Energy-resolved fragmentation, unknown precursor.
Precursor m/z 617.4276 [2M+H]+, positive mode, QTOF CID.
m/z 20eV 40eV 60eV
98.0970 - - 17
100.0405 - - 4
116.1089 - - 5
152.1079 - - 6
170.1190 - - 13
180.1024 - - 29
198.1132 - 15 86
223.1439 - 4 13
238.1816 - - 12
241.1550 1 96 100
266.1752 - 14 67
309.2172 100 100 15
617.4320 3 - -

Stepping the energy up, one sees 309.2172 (C17H29N2O3+) lose its lead to 241.1550 (C12H21N2O3+).
- Dominant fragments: 309.2172 C17H29N2O3+; 266.1752 C15H24NO3+; 241.1550 C12H21N2O3+; 238.1816 C14H24NO2+; 223.1439 C12H19N2O2+; 198.1132 C10H16NO3+; 180.1024 C10H14NO2+; 170.1190 C9H16NO2+
- What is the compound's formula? C17H28N2O3
- Give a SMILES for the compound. CN1CC(C(=O)N2CCC(COC3CCCC3)CC2)CC1=O
